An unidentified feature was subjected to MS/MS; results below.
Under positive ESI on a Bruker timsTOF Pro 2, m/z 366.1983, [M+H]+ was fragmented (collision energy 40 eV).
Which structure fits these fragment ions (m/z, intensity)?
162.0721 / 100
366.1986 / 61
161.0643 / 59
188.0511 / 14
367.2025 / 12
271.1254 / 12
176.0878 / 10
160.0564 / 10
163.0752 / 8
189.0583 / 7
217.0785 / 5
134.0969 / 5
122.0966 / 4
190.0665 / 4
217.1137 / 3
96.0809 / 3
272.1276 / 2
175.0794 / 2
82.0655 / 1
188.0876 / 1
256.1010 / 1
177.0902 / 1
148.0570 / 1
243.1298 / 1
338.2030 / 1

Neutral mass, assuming [M+H]+: 366.1983 - 1.0073 = 365.1910 Da.
For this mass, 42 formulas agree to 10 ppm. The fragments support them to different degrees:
C19H25F2N3O2 -1.3 ppm, 80%
C22H24FN3O +1.9 ppm, 89%
C20H29FNO2P -2.7 ppm, 84%
C19H28FN3OS -7.4 ppm, 80%
Note: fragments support C22H24FN3O best. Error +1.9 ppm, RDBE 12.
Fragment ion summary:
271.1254 C16H16FN2O+, loss of C6H9N
188.0511 C11H7FNO+, loss of C11H18N2
162.0721 C10H9FN+, loss of C12H16N2O
161.0643 C10H8FN+, loss of C12H17N2O
160.0564 C10H7FN+, loss of C12H18N2O
Best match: Cc1ccc(C)n1C1CCN(C(=O)c2cc(C)nc3cc(F)ccc23)CC1 [C22H24FN3O]
